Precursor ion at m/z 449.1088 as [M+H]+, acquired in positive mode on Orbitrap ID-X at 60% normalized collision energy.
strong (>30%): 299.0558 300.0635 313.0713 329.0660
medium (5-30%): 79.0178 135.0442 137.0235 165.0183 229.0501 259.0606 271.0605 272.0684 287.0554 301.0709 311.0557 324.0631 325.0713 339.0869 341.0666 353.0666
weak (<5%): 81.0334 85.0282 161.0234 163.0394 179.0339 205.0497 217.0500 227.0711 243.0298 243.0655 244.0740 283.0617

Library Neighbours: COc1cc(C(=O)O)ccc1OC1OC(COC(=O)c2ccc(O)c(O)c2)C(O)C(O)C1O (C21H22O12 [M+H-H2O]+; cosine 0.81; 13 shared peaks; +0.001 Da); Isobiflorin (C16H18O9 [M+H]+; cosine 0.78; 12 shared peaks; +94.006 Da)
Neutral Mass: 448.1006
Formula: C21H20O11
Class: Flavonoid glycosides
Np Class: Shikimates and Phenylpropanoids; Flavonoids
Groups: phenol, alcohol, benzene ring
Name: Orientin
Smiles: c12c(O)cc(O)c(C3OC(CO)C(O)C(O)C3O)c1oc(-c1ccc(O)c(O)c1)cc2=O
Reported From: Passiflora incarnata, Vitex polygama, Trollius chinensis and 90 more
